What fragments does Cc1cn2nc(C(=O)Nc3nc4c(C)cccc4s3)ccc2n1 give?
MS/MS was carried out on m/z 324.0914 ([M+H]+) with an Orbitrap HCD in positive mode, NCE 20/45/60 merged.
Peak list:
strong (>30%): 191.0273 324.0917
medium (5-30%): 134.0712 136.0214 164.0163
weak (<5%): 163.0325 174.0333
